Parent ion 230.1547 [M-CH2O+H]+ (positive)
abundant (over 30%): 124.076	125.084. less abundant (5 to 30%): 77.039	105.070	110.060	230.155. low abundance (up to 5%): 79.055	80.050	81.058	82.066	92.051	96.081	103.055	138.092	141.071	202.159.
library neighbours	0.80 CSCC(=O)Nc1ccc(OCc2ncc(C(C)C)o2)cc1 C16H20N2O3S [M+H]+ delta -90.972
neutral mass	259.1572
candidate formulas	C16H21NO2 (+2.9 ppm), C11H22ClN5 (+6.2 ppm), C11H21F4NO (+8.0 ppm); 7 CHNOPSFCl formulas within 10 ppm
formula	C16H21NO2
smiles	O=C(O)C1CCN(CC2CCCc3ccccc32)C1
instrument	Bruker timsTOF Pro 2
collision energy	stepped 20/40/60 eV
ccs	155.6
